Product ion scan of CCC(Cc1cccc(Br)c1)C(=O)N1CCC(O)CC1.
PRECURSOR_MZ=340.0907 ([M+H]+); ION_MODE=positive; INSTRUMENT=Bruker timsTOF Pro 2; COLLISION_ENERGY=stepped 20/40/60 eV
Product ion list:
Tall [above 30% of base peak]: 168.9654 [C7H6Br+] 102.0919 [C5H12NO+]
Medium [5-30%]: 84.0811 [C5H10N+] 340.0914 [C16H23BrNO2+] 90.0468 [C7H6+] 211.0124 [C10H12Br+] 89.0388 [C7H5+]
Short [below 5%]: 138.0913 [C8H12NO+]
CCS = 167.3
